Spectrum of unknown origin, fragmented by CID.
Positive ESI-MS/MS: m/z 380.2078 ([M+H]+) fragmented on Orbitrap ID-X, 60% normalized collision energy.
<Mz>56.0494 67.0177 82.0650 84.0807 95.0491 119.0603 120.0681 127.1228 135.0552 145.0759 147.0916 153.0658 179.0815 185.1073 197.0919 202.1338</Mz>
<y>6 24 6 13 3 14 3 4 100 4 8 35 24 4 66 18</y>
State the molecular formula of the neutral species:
C21H25N5O2
SMILES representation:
C1CN(C(=O)c2n[nH]c3c2CC(C)OC3C)CCC1c1c[nH]c2ncccc12
